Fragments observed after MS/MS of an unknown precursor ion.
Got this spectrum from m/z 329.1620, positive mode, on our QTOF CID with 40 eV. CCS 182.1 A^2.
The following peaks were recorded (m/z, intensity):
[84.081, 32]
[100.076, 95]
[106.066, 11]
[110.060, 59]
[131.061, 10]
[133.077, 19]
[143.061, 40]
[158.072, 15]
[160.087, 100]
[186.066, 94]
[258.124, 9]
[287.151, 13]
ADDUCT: [M+H]+
FORMULA: C17H20N4O3
SMILES: CC(=O)N1CCCC(O)(C(=O)Nc2cnn(-c3ccccc3)c2)C1
